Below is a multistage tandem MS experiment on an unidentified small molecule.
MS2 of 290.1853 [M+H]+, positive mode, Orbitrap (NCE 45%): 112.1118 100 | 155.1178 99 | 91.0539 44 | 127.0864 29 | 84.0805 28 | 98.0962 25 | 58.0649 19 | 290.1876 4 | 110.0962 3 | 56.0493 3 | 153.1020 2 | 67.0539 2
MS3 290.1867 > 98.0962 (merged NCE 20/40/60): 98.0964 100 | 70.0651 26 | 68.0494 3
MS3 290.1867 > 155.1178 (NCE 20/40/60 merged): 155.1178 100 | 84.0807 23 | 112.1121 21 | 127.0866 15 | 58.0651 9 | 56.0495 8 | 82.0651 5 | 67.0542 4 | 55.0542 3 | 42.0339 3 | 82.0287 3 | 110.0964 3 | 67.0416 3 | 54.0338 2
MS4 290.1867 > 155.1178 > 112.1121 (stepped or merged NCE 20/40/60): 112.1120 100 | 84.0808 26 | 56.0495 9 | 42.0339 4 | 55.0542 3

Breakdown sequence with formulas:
C16H24N3O2+ -(C10H12N2O2)-> C6H12N+
C16H24N3O2+ -(C8H9NO)-> C8H15N2O+ -(CHNO)-> C7H14N+
Formula	C16H23N3O2
Smiles	CCN1CCCC1CNC(=O)C(=O)NCc1ccccc1
